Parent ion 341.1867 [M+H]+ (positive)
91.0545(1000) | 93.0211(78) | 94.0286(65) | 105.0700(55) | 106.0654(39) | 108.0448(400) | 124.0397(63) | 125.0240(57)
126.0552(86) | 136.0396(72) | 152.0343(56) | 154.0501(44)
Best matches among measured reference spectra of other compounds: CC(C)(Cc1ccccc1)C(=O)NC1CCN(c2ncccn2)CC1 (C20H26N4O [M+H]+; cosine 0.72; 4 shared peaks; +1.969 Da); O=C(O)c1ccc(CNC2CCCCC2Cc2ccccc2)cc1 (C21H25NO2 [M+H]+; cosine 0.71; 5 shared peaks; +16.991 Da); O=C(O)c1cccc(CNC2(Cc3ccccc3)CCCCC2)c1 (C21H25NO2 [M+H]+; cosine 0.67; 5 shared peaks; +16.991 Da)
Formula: C20H24N2O3
The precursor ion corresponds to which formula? C20H25N2O3+
Fragmentation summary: 126.0552 C6H8NO2+, 108.0448 C6H6NO+, 91.0545 C7H7+
Characteristic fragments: 91.0545 = benzyl/tropylium
Double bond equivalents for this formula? 10
Putative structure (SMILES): COc1cc(=O)[nH]cc1C(=O)N(Cc1ccccc1)C1CCCCC1
Instrument: Bruker timsTOF Pro 2
Which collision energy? 60 eV
Collision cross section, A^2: 184.8
